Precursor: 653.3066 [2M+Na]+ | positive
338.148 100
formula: C17H21N3O3
precursor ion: C34H42N6NaO6+
instrument: Bruker timsTOF Pro 2
collision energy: 20 eV
ccs: 246.9
